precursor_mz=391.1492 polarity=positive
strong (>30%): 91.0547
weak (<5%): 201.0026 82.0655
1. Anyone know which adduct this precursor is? [M+H]+
2. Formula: C20H23FN2O3S
3. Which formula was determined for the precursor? C20H24FN2O3S+
4. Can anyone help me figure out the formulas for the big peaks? 91.0547 C7H7+
5. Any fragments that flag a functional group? 91.0547 = benzyl/tropylium
6. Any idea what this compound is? N-(1-benzylpiperidin-4-yl)-2-fluoro-5-methanesulfonylbenzamide
7. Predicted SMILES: CS(=O)(=O)c1ccc(F)c(C(=O)NC2CCN(Cc3ccccc3)CC2)c1
8. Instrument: Bruker timsTOF Pro 2
9. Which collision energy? 60 eV
10. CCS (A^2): 194.0
